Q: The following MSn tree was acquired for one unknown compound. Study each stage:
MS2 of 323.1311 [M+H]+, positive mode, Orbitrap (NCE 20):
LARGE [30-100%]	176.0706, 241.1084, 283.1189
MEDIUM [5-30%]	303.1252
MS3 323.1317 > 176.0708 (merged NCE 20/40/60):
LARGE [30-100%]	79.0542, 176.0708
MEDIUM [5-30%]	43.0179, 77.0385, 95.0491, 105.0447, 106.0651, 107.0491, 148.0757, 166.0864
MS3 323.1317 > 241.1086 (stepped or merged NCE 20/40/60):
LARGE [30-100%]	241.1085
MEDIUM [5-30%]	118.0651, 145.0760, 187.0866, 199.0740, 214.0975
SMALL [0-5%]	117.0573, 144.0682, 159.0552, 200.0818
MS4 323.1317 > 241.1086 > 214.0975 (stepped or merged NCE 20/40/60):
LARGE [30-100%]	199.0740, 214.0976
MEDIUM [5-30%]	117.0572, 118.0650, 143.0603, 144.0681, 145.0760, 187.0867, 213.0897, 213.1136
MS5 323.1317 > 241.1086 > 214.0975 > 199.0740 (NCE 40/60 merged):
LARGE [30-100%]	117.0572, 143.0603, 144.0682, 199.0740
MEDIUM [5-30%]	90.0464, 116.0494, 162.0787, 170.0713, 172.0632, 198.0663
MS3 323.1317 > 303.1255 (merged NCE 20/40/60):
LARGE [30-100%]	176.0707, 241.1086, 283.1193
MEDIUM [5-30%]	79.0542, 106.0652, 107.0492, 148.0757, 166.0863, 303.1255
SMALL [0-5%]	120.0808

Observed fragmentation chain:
C15H17F2N4O2+ -(C5H7F2N3)-> C10H10NO2+
C15H17F2N4O2+ -(C2H4F2O)-> C13H13N4O+ -(CHN)-> C12H12N3O+ -(CH3)-> C11H9N3O+
C15H17F2N4O2+ -(FH)-> C15H16FN4O2+
{"formula": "C15H16F2N4O2", "smiles": "CC(=O)Nc1cc(C(=O)Nc2cnn(C)c2C(F)F)ccc1C"}
